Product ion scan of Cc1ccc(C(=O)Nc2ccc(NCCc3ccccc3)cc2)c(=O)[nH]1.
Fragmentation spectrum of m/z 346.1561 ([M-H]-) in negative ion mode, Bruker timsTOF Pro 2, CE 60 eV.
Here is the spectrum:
strong (>30%): 119.0614 [C7H7N2-] 107.0375 [C6H5NO-] 108.0456 [C6H6NO-] 254.0935 [C14H12N3O2-]
medium (5-30%): 226.0745 [C13H10N2O2-] 106.0537 [C6H6N2-]
weak (<5%): 225.0671 [C13H9N2O2-] 241.0844 [C13H11N3O2-] 92.0511 [C6H6N-] 105.0461 [C6H5N2-] 134.0240 [C7H4NO2-] 117.0472 [C7H5N2-]
CCS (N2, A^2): 198.9
